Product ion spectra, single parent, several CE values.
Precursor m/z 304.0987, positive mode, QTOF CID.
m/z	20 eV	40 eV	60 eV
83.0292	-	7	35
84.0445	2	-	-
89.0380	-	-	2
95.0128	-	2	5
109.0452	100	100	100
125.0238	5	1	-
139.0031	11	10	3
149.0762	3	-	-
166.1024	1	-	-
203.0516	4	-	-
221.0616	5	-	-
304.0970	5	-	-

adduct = [M+H]+
fragments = 139.0031 C6H3O4+; 109.0452 C7H6F+
formula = C16H14FNO4
smiles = O=C(O)c1ccc(C(=O)N(Cc2cccc(F)c2)C2CC2)o1
